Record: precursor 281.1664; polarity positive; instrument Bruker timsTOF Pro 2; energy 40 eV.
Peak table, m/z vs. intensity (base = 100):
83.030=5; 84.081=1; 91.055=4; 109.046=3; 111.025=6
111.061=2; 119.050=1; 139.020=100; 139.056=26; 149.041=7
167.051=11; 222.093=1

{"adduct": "[M+H]+", "formula": "C15H21FN2O2", "smiles": "CCOc1c(F)cccc1C(=O)N1CCCC(NC)C1"}
